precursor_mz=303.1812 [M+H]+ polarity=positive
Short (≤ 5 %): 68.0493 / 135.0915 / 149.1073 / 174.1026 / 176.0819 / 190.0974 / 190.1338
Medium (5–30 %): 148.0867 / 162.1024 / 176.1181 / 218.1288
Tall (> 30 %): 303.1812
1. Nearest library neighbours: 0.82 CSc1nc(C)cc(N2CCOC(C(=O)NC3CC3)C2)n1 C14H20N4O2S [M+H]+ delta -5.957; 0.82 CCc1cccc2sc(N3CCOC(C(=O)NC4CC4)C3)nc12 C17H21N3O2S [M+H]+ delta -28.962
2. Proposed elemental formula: C16H22N4O2
3. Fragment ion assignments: 218.1288 C12H16N3O+; 190.1338 C11H16N3+; 176.1181 C10H14N3+; 176.0819 C9H10N3O+; 174.1026 C10H12N3+; 162.1024 C9H12N3+; 148.0867 C8H10N3+
4. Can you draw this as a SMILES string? O=C(NC1CC1)C1CN(c2ncnc3c2CCCC3)CCO1
5. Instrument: Orbitrap ID-X
6. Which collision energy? NCE 20/60 merged
